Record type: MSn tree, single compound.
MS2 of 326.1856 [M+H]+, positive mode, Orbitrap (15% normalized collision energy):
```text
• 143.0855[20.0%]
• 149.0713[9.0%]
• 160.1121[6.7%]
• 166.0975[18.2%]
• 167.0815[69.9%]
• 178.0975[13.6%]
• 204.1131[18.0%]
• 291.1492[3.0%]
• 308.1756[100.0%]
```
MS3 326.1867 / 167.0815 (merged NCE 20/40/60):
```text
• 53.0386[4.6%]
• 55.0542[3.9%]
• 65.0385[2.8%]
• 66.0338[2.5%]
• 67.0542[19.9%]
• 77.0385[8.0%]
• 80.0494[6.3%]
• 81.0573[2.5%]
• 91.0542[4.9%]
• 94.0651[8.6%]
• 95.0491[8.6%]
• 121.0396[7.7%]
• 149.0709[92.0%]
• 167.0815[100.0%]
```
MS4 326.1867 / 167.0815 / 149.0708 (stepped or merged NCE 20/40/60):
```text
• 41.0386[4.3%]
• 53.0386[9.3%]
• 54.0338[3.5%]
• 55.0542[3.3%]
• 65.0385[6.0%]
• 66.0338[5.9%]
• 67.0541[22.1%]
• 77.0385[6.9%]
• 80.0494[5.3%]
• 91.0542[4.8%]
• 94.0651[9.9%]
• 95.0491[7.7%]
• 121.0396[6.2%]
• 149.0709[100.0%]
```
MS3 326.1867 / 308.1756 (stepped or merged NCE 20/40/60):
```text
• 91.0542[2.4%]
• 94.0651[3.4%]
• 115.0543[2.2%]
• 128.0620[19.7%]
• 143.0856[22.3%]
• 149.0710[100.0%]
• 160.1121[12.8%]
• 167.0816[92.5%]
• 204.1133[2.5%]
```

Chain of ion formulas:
C19H24N3O2+, minus H2O gives C19H22N3O+
Based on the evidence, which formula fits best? C19H23N3O2. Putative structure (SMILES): O=C(NCC1(C(O)c2ccccc2)CC1)c1n[nH]c2c1CCCC2.
